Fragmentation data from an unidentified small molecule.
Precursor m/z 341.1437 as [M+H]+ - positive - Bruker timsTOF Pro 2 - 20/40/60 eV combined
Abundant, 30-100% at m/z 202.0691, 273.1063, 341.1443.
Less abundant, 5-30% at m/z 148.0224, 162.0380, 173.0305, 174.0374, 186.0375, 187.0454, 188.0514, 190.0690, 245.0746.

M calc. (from [M+H]+): 341.1437 - 1.0073 = 340.1364 Da
Mass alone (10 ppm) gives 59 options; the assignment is C18H20N4OS, error +1.9 ppm, RDBE 11.
Assigned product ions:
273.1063 C15H17N2OS+, loss of C3H4N2
245.0746 C13H13N2OS+, loss of C5H8N2
202.0691 C12H12NS+, loss of C6H9N3O
190.0690 C11H12NS+, loss of C7H9N3O
187.0454 C11H9NS+, loss of C7H12N3O
174.0374 C10H8NS+, loss of C8H13N3O
148.0224 C8H6NS+, loss of C10H15N3O
It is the C18H20N4OS compound drawn as O=C(CCn1ccnc1)N1CCCC(c2nc3ccccc3s2)C1.
